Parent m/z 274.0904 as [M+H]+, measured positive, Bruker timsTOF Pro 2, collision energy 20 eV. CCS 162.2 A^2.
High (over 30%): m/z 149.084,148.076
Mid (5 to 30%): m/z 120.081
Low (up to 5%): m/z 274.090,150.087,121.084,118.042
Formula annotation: C15H15NO2S
Functional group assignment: amide; phenol; thioether; benzene ring
Please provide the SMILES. CNC(=O)c1ccc(CSc2ccccc2O)cc1
